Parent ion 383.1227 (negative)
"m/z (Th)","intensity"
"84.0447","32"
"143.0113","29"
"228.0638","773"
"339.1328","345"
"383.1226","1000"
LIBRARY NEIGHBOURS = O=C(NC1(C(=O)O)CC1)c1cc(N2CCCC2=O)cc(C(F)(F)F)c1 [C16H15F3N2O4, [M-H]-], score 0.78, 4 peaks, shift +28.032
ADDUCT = [M-H]-
CANDIDATE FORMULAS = C18H19F3N2O4 (+0.7 ppm), C11H19F3N8O2S (-1.0 ppm), C15H23ClF6O2 (+2.3 ppm), C22H25O2PS (-3.4 ppm); 134 CHNOPSFCl formulas within 10 ppm
FORMULA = C18H19F3N2O4
RDBE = 9
GROUPS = carboxylic acid; amide; lactam; benzene ring; piperidine; trifluoromethyl
NAME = (3S)-1-[3-(2-oxopyrrolidin-1-yl)-5-(trifluoromethyl)benzoyl]piperidine-3-carboxylic acid
SMILES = c1(N2CCCC2=O)cc(C(=O)N2CCCC(C(=O)O)C2)cc(C(F)(F)F)c1
INSTRUMENT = Bruker timsTOF Pro 2
COLLISION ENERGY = stepped 20/40/60 eV
CCS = 195.3
